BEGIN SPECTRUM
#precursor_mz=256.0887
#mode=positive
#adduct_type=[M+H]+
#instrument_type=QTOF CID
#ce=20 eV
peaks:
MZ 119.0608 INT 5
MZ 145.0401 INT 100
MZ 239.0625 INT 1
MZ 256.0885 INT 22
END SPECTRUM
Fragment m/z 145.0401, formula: C8H5N2O+
Molecular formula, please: C14H10FN3O
Anyone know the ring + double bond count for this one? 11
SMILES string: O=C(Nc1ccccc1F)c1cnn2ccccc12
